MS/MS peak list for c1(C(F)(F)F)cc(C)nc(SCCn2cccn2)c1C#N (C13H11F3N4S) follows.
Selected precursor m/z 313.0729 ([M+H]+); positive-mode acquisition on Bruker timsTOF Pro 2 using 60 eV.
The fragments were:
137.052 (49)
155.042 (45)
165.026 (100) C8H3F2N2+
185.031 (49)
187.048 (94) C8H6F3N2+
199.014 (38) C8H5F2N2S+
205.023 (41) C10H6FN2S+
219.020 (64) C8H6F3N2S+
Ion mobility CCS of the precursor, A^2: 164.3
